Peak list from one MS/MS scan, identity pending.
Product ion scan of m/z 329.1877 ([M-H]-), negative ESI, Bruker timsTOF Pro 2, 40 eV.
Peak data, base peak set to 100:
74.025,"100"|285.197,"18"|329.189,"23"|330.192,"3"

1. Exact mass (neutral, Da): 330.1943
2. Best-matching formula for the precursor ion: C19H25N2O3-
3. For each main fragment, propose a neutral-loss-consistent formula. 285.197 C18H25N2O-, 74.025 C2H4NO2-
4. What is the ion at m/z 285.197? C18H25N2O-
5. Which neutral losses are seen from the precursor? CO2 (carbon dioxide) to 285.197
6. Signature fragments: 74.025 = glycinate
7. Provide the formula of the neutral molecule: C19H26N2O3
8. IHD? 8
9. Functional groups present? carboxylic acid, amide, tertiary amine, benzene ring, piperidine
10. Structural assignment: O=C(O)CNC(=O)CN1CCCC2(CCCCc3ccccc32)C1
11. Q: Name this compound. 2-(2-{6,7,8,9-tetrahydrospiro[benzo[7]annulene-5,3'-piperidin]-1'-yl}acetamido)acetic acid
